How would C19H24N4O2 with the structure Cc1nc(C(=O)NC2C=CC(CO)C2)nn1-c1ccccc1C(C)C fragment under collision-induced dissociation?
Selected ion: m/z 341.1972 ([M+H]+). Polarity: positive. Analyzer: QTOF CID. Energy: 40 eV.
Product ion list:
intense [> 30 %]: 228.1137 [C13H14N3O+]. moderate [5–30 %]: 79.0542 [C6H7+] / 245.1398 [C13H17N4O+]. faint [≤ 5 %]: 77.0387 [C6H5+] / 91.0547 [C7H7+] / 158.0964 / 246.1304.
Collision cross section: 185.9
